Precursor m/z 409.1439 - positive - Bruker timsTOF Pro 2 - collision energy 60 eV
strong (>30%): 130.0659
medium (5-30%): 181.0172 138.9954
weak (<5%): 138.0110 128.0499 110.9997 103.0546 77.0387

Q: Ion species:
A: [M+H]+
Q: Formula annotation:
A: C22H21ClN4O2
Q: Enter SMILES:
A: CCCN(Cc1nnc(-c2ccccc2Cl)o1)C(=O)Cc1c[nH]c2ccccc12
Q: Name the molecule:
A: N-{[5-(2-chlorophenyl)-1,3,4-oxadiazol-2-yl]methyl}-2-(1H-indol-3-yl)-N-propylacetamide
